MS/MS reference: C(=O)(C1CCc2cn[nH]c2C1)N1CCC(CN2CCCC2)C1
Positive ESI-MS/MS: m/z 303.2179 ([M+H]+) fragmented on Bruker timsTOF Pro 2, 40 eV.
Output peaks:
80.0495 : 2.1 <C5H6N+>
84.0811 : 65.8 <C5H10N+>
86.0964 : 2.1 <C5H12N+>
94.0657 : 10.0 <C6H8N+>
121.0769 : 100.0 <C7H9N2+>
138.1290 : 2.1 <C9H16N+>
149.0716 : 2.2 <C8H9N2O+>
155.1549 : 39.6 <C9H19N2+>
303.2173 : 5.1 <C17H27N4O+>
